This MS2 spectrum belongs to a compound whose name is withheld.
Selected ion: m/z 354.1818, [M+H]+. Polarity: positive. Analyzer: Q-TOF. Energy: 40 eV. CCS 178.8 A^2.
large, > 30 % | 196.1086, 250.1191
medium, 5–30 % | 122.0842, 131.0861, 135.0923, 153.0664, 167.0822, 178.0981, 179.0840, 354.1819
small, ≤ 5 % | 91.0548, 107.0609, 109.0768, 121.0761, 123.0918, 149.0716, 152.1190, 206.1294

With [M+H]+ as the ion type, we get M = 354.1818 - 1.0073 = 353.1745.
Even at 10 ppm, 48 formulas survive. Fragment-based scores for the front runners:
C17H24FN3O4 -1.6 ppm, 96%
C20H23N3O3 +1.6 ppm, 96%
C14H24N7O2P +4.6 ppm, 96%
C17H27N3O3S -7.9 ppm, 96%
Fragment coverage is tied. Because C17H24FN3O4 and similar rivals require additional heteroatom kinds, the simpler C20H23N3O3 is chosen (+1.6 ppm; RDBE 11).
Annotated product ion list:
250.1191 C12H16N3O3+, loss of C8H8
196.1086 C9H14N3O2+, loss of C11H10O
178.0981 C9H12N3O+, loss of C11H12O2
167.0822 C8H11N2O2+, loss of C12H13NO
153.0664 C7H9N2O2+, loss of C13H15NO
152.1190 C8H14N3+, loss of C12H10O3
135.0923 C8H11N2+, loss of C12H13NO3
131.0861 C10H11+, loss of C10H13N3O3
122.0842 C7H10N2+, loss of C13H14NO3
So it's Cn1cncc1C1CN(C(=O)C2CC(c3ccccc3)C2)CC1C(=O)O, which fits C20H23N3O3.
